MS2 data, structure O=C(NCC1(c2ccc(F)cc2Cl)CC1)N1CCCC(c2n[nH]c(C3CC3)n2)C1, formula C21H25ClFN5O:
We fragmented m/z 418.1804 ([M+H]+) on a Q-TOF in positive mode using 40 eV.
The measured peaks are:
162.1032 3
164.1184 4
174.1032 4
176.1186 16
183.0377 3
193.1452 13
202.0982 8
219.1248 100
CCS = 191.1
